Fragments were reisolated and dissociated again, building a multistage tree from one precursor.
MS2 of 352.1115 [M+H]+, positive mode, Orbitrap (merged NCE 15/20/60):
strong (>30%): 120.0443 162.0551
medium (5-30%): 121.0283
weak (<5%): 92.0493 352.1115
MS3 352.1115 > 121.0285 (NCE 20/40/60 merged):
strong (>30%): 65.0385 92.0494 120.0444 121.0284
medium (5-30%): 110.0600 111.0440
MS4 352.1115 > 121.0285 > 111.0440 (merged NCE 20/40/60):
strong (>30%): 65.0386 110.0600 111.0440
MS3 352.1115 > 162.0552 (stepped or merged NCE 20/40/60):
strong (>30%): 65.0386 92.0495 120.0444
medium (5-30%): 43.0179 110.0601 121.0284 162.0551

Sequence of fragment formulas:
C19H18N3O2S+ -(C10H10N2S)-> C9H8NO2+
{"formula": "C19H17N3O2S", "smiles": "CC(=O)Nc1ccc(C(=O)Nc2cc(-c3cccs3)ccc2N)cc1"}
